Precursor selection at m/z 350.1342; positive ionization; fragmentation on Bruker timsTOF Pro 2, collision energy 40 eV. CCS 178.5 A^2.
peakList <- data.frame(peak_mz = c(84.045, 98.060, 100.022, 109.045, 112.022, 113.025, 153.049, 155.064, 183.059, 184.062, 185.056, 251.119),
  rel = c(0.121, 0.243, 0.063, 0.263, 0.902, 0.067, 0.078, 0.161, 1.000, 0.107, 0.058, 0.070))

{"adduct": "[M+H]+", "neutral_mass": "349.1260", "precursor_ion": "C17H21FN3O2S+", "fragments": "251.119 C13H16FN2O2+; 112.022 C5H6NS+; 109.045 C7H6F+; 100.022 C4H6NS+; 98.060 C5H8NO+; 84.045 C4H6NO+", "diagnostic_ions": "109.045 = fluorobenzyl", "formula": "C17H20FN3O2S", "rdbe": "9", "groups": "amide; tertiary amine; benzene ring; morpholine; thiazole; aryl fluoride", "smiles": "N1(CC(=O)N(C)Cc2ccccc2F)CCOC(c2nccs2)C1"}
